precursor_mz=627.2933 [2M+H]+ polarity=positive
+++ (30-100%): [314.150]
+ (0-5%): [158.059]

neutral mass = 313.1426
formula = C17H19N3O3
smiles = COCC1(C(N)=O)CCCN1C(=O)c1cccc2cnccc12
instrument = Bruker timsTOF Pro 2
collision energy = 20/40/60 eV combined
ccs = 248.8
